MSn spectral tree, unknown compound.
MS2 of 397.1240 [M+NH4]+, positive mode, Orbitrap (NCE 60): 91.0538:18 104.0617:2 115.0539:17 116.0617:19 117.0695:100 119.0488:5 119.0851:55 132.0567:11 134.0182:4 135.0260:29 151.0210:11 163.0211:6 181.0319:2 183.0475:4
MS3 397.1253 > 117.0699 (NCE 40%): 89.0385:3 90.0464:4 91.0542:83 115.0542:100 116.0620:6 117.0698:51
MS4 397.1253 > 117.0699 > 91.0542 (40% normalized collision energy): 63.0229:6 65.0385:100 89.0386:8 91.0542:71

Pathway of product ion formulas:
C18H25N2O4S2+ -(C9H16N2O4S2)-> C9H9+ -(C2H2)-> C7H7+
Top-ranked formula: C18H21NO4S2
Connectivity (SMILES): Cc1ccc(CCS(=O)(=O)NC2CS(=O)(=O)Cc3ccccc32)cc1
